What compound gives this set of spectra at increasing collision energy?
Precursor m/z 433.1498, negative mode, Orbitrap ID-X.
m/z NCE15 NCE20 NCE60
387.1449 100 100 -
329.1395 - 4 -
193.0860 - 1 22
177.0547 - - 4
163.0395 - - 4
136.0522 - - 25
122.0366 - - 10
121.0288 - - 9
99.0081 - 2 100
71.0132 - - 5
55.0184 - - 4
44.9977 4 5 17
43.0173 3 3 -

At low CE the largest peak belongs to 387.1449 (C21H23O7-); by high CE, 99.0081 (C4H3O3-) is largest.
adduct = [M+HCOO]-
formula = C21H24O7
smiles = COc1cc(CC2(O)C(=O)OCC2Cc2ccc(OC)c(OC)c2)ccc1O
name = Trachelogenin
